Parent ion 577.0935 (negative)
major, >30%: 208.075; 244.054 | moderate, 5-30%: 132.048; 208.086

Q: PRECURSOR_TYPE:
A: [2M-H]-
Q: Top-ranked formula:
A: C15H12ClNO3
Q: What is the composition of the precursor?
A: C30H23Cl2N2O6-
Q: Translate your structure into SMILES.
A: O=C(O)Cc1cccc(NC(=O)c2ccccc2Cl)c1
Q: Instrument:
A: Bruker timsTOF Pro 2
Q: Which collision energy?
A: 40 eV
Q: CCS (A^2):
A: 223.6
